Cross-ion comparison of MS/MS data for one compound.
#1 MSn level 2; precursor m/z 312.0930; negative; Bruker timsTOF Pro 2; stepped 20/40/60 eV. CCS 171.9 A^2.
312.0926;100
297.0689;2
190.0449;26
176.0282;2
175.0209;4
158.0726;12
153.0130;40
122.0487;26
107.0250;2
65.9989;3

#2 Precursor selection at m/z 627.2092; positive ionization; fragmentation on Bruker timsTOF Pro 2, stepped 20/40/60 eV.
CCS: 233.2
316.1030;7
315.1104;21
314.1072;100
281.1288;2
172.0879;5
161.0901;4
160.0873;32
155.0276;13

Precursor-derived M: 313.1003 from 312.0930 as [M-H]-, 313.1010 from 627.2092 as [2M+H]+.
Proposed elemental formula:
C15H15N5OS
Major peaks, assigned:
from the [M-H]- precursor, 190.0449 C9H8N3S-; 158.0726 C9H8N3-; 153.0130 C6H5N2OS-
Can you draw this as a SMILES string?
Cc1cc(O)nc(CSc2nnc(-c3ccccc3)n2C)n1
